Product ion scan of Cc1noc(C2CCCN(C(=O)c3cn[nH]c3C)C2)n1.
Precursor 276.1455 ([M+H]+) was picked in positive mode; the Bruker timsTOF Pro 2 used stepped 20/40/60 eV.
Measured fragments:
(82.030,25) (109.041,1000) (139.088,108) (168.114,509) (194.093,34) (276.146,105)
